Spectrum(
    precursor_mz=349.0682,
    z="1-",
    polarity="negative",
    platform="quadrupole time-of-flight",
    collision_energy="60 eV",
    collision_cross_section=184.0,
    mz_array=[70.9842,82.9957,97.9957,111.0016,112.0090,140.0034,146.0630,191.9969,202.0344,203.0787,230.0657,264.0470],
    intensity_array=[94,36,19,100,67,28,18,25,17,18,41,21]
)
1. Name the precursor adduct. [M-H]-
2. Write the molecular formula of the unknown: C16H18N2O3S2
3. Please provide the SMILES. O=C(O)c1csc(CNC(=O)C2(c3cccs3)CCCCC2)n1
